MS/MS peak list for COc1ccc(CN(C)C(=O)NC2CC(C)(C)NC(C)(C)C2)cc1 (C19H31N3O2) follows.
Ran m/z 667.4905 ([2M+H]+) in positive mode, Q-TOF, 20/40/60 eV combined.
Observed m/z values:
m/z	intensità (%)	assegnazione
140.143	13	C9H18N+
235.145	10	C13H19N2O2+
317.223	13	C19H29N2O2+
334.249	100	C19H32N3O2+
Collision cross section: 272.6
